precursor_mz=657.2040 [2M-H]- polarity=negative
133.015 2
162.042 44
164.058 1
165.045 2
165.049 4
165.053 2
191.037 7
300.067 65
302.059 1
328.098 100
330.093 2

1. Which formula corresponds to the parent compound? C16H16ClN5O
2. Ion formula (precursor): C32H31Cl2N10O2-
3. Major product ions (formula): 328.098 C16H15ClN5O-; 165.049 C10H10Cl-; 162.042 C6H4N5O-
4. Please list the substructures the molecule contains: benzene ring, pyrazole, pyrimidine, aryl chloride
5. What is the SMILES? O=c1nc(NCC2(c3cccc(Cl)c3)CCC2)[nH]c2[nH]ncc12
6. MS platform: Bruker timsTOF Pro 2
7. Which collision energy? 60 eV
8. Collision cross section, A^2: 249.6
